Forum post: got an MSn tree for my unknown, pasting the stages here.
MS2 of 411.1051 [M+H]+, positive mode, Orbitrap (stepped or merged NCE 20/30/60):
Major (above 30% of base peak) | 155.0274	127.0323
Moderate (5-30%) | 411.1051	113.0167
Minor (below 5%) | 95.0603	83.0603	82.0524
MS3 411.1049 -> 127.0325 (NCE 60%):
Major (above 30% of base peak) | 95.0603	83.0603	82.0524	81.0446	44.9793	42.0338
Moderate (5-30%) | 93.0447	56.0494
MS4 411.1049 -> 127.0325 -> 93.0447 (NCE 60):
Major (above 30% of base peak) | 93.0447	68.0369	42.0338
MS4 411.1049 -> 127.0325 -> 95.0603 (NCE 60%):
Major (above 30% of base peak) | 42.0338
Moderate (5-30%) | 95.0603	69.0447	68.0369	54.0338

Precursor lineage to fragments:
C21H20ClN4OS+ -(C16H13ClN2O)-> C5H7N2S+ -(H2S)-> C5H5N2+
C21H20ClN4OS+ -(C16H13ClN2O)-> C5H7N2S+ -(S)-> C5H7N2+
Which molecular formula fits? C21H19ClN4OS
Which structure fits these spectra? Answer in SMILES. C(=O)(CSc1nccn1C)N1N=C(c2ccccc2)CC1c1ccc(Cl)cc1
